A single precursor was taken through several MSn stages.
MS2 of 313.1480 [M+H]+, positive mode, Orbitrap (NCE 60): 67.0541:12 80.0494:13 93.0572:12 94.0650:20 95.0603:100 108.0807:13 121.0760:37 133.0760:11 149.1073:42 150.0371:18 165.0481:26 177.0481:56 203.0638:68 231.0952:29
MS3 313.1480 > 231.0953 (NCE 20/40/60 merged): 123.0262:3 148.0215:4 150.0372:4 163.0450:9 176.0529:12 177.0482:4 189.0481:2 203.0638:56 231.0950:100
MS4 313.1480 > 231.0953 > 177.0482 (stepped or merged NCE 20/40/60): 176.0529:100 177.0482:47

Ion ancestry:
C17H21N4S+ -(C4H6N2)-> C13H15N2S+ -(C4H6)-> C9H9N2S+
Q: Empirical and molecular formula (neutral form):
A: C17H20N4S
Q: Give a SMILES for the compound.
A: Cc1cccc2sc(N3CCCCC3c3cnn(C)c3)nc12
